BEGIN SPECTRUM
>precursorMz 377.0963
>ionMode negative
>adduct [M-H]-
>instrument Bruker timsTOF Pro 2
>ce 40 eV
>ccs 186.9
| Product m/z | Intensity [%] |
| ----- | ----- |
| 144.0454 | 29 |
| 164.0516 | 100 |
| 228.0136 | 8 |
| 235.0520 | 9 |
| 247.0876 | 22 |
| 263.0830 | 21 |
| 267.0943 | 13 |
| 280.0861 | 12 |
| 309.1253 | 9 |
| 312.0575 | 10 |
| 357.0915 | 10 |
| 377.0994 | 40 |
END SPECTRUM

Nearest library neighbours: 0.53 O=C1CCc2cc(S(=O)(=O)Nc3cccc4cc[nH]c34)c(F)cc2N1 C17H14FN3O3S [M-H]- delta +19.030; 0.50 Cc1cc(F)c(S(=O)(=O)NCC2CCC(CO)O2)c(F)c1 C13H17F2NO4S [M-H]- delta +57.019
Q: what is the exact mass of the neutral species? 378.1050
Possible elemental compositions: C11H27N2O6PS2 (-3.3 ppm), C18H19FN2O4S (-3.6 ppm), C12H25F2N2O3PS2 (+6.2 ppm), C15H16FN6O3P (+8.0 ppm), C14H18F3N4O3P (-8.7 ppm); 154 CHNOPSFCl formulas within 10 ppm
Which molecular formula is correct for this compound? C18H19FN2O4S
double_bond_equivalents: 10
Which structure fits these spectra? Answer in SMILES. CCOCc1ccccc1NS(=O)(=O)c1cc2c(cc1F)NC(=O)CC2
